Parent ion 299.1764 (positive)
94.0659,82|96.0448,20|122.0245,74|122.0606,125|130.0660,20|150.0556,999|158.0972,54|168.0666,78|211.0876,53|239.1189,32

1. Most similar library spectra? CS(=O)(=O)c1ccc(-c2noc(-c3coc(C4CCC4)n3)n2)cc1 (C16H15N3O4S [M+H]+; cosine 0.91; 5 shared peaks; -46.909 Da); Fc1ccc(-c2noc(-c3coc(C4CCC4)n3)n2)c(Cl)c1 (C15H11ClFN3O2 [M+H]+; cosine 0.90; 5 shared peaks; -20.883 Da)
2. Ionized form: [M+H]+
3. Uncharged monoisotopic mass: 298.1681
4. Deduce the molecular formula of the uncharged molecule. C18H22N2O2
5. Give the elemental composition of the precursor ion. C18H23N2O2+
6. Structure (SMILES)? Cc1cccc(C(C)C)c1NC(=O)c1coc(C2CCC2)n1
7. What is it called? 2-cyclobutyl-N-[2-methyl-6-(propan-2-yl)phenyl]-1,3-oxazole-4-carboxamide
8. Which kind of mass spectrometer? Bruker timsTOF Pro 2
9. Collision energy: 40 eV
10. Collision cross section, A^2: 175.0
